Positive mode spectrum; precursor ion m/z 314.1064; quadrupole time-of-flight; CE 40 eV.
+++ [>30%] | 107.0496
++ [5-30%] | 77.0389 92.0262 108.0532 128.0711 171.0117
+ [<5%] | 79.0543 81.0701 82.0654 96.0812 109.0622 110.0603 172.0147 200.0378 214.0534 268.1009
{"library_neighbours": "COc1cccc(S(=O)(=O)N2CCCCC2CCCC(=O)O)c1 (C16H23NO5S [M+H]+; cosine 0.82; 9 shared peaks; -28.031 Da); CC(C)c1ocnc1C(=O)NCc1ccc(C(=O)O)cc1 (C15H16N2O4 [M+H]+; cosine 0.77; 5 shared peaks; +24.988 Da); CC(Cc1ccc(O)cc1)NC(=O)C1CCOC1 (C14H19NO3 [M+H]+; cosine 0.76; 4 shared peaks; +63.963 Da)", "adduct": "[M+H]+", "candidate_formulas": "C14H19NO5S (+2.3 ppm), C7H14ClF2N9O (+4.3 ppm), C13H22Cl2FNO2 (-6.5 ppm); 44 CHNOPSFCl formulas within 10 ppm", "formula": "C14H19NO5S", "fragments": "171.0117 C7H7O3S+; 128.0711 C6H10NO2+; 110.0603 C6H8NO+; 107.0496 C7H7O+; 92.0262 C6H4O+; 82.0654 C5H8N+; 79.0543 C6H7+; 77.0389 C6H5+", "diagnostic_ions": "77.0389 = phenyl", "smiles": "CC1CCC(C(=O)O)CN1S(=O)(=O)c1cccc(OC)c1"}
